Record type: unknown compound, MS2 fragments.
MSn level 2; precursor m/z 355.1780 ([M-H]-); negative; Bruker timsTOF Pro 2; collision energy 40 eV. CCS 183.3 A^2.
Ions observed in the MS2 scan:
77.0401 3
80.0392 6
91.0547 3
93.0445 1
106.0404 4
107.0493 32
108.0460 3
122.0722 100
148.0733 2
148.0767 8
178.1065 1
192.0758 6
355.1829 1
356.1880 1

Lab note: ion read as [M-H]-, so M = 355.1780 + 1.0073 = 356.1853 Da.
Against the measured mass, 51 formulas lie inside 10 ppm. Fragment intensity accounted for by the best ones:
C19H24N4O3 +1.2 ppm, 99%
C17H26F2N4S +1.8 ppm, 99%
C16H25FN4O4 -2.0 ppm, 99%
Tied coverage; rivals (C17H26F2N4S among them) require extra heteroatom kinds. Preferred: C19H24N4O3, +1.2 ppm, RDBE 10.
Proposed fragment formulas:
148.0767 C9H10NO-, loss of C10H13N3O2
122.0722 C6H8N3-, loss of C13H15NO3
107.0493 C7H7O-, loss of C12H16N4O2
106.0404 C5H4N3-, loss of C14H19NO3
80.0392 C4H4N2-, loss of C15H19N2O3
77.0401 C6H5-, loss of C13H18N4O3
Annotation: CCN(Cc1ccccc1)C(=O)C1CCC(C(=O)O)N1c1cnn(C)c1, C19H24N4O3
